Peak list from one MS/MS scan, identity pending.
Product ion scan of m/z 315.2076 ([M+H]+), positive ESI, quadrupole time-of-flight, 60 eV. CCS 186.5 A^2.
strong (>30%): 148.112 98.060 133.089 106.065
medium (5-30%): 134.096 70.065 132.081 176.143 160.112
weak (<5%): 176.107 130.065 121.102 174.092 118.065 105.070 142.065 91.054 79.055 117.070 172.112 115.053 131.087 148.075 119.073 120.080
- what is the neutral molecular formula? C19H26N2O2
- Structural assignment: CC(C)c1ccc2c(c1)CCCN2C(=O)CC1CCCC(=O)N1
